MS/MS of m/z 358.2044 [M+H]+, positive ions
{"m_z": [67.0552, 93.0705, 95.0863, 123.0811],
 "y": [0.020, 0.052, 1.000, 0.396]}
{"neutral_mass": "357.1965", "formula": "C19H24FN5O", "smiles": "CC1(F)CN(C(=O)C23CCCCC2C3)CCN(c2cnc(C#N)cn2)C1", "name": "5-(4-{bicyclo[4.1.0]heptane-1-carbonyl}-6-fluoro-6-methyl-1,4-diazepan-1-yl)pyrazine-2-carbonitrile", "instrument": "Bruker timsTOF Pro 2", "collision_energy": "40 eV", "ccs": "183.3"}
